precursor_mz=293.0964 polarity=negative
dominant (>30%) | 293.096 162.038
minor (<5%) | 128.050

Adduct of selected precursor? [M-H]-. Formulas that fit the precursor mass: C14H18N2O3S (-0.5 ppm), C16H19ClO3 (+4.8 ppm), C9H13F3N6O2 (-5.2 ppm); 39 CHNOPSFCl formulas within 10 ppm. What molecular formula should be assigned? C14H18N2O3S. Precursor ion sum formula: C14H17N2O3S-. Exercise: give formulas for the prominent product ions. 162.038 C9H8NS-. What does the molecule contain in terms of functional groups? amide; alcohol; methoxy; thiophene. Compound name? N-(1-hydroxy-3-methoxypropan-2-yl)-4-(5-methylthiophen-2-yl)-1H-pyrrole-3-carboxamide. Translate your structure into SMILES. COCC(CO)NC(=O)c1c[nH]cc1-c1ccc(C)s1. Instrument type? Bruker timsTOF Pro 2. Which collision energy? 20 eV. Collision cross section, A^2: 170.2.
